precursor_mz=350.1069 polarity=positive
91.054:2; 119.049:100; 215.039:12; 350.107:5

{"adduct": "[M+H]+", "formula": "C18H15N5OS", "fragments": "215.039 C10H7N4S+; 119.049 C8H7O+", "smiles": "Cc1ccccc1C(=O)NCc1nnc2ccc(-c3ccsc3)nn12", "instrument": "Orbitrap ID-X", "collision_energy": "NCE 30"}
